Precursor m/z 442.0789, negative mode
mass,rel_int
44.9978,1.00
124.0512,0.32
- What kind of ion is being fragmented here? [M+HCOO]-
- Formula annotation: C18H15ClF3N3O2
- Functional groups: alcohol; benzene ring; trifluoromethyl; aryl chloride
- Propose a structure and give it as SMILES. CC(O)(Cn1cncn1)c1ccc(Oc2ccc(Cl)cc2)cc1C(F)(F)F
- Identified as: Mefentrifluconazole
- Which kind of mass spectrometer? Orbitrap ID-X
- Which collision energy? NCE 20
